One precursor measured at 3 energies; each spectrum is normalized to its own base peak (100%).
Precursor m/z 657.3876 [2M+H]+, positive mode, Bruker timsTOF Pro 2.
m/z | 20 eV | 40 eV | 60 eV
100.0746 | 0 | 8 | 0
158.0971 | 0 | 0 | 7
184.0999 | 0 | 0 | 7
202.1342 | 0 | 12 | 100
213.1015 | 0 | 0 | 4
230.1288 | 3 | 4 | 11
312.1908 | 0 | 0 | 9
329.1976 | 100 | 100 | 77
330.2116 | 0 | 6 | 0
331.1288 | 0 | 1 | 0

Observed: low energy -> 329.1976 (C18H25N4O2+) base peak; high energy -> 202.1342 (C12H16N3+) base peak.
FRAGMENTS	329.1976 C18H25N4O2+, 230.1288 C13H16N3O+, 202.1342 C12H16N3+
FORMULA	C18H24N4O2
SMILES	COC1CNC(C(=O)Nc2cnn(-c3cc(C)ccc3C)c2C)C1
